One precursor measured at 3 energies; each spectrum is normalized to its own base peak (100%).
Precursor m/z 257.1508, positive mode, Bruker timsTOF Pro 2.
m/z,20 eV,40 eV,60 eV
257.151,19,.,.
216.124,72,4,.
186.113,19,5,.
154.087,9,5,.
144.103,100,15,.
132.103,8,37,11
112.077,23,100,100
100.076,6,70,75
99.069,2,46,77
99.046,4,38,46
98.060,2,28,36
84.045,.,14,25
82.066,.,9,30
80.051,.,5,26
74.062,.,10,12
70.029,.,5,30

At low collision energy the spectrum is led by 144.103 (C7H14NO2+); at high energy, 112.077 (C6H10NO+) takes over.
Adduct: [M+H]+
Fragments: 186.113 C9H16NO3+, 144.103 C7H14NO2+, 132.103 C6H14NO2+, 112.077 C6H10NO+, 100.076 C5H10NO+, 99.069 C5H9NO+, 99.046 C5H7O2+, 98.060 C5H8NO+
Formula: C12H20N2O4
Smiles: COCC1CN(C(=O)C2CN(C(C)=O)C2)CCO1
